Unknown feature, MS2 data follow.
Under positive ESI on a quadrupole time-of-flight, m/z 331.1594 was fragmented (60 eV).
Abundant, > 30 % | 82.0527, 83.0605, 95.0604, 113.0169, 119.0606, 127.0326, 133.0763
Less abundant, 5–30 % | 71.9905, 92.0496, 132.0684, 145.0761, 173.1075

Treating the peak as [M+H]+ leaves a neutral of 331.1594 - 1.0073 = 330.1521 Da.
Formula: C17H22N4OS, +2.1 ppm, RDBE 9 (one of 45 candidates at 10 ppm).
Fragment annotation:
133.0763 C8H9N2+, loss of C9H14N2OS
127.0326 C5H7N2S+, loss of C12H16N2O
119.0606 C7H7N2+, loss of C10H16N2OS
113.0169 C4H5N2S+, loss of C13H18N2O
83.0605 C4H7N2+, loss of C13H16N2OS
82.0527 C4H6N2+, loss of C13H17N2OS
71.9905 C2H2NS+, loss of C15H21N3O
Substructures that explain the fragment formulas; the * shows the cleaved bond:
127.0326 *CSc1nccn1C
113.0169 *Sc1nccn1C
83.0605 *c1nccn1C
82.0527 *c1nccn1C
Record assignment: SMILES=Cn1ccnc1SCC(=O)Nc1ccccc1N1CCCCC1; formula=C17H22N4OS
